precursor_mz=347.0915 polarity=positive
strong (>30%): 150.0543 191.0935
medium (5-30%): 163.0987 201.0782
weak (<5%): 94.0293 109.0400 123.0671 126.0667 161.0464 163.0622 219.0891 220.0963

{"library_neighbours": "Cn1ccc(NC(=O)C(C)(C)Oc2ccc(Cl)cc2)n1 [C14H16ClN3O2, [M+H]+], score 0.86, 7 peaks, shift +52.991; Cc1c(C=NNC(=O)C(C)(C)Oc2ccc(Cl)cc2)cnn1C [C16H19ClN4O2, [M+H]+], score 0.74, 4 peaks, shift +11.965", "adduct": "[M+H]+", "formula": "C16H15ClN4O3", "groups": "amide; benzene ring; furan; aryl chloride", "smiles": "CC(C)(Oc1ccc(Cl)cc1)C(=O)Nc1nnc(-c2ccoc2)[nH]1", "instrument": "Bruker timsTOF Pro 2", "collision_energy": "40 eV", "ccs": "188.3"}
